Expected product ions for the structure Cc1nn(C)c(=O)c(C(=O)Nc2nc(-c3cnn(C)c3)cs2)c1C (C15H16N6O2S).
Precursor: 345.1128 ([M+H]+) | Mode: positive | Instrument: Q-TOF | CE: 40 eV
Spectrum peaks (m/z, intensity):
80.049; 4
92.050; 3
108.045; 12
136.040; 48
137.071; 9
165.066; 100
181.055; 15
327.103; 2
